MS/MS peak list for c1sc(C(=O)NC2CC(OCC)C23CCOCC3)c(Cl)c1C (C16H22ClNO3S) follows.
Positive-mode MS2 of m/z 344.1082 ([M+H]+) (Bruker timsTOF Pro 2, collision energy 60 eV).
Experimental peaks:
77.039 43 C6H5+
78.941 54
87.000 83
91.055 26 C7H7+
94.995 37 C5H3S+
96.003 26 C5H4S+
130.972 130 C5H4ClS+
158.967 999 C6H4ClOS+
